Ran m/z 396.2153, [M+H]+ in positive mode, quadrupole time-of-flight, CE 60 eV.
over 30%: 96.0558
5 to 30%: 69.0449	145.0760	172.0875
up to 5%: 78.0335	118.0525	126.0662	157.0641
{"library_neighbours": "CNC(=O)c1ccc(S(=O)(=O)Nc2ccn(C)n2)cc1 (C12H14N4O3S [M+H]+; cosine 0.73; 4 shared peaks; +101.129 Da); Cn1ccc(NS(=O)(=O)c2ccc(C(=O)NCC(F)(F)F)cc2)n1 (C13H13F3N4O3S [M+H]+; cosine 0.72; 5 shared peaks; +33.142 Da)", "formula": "C20H25N7O2", "precursor_ion": "C20H26N7O2+", "smiles": "Cn1cnnc1COCC(=O)N1Cc2cnn(-c3ccccn3)c2CC(C)(C)C1"}
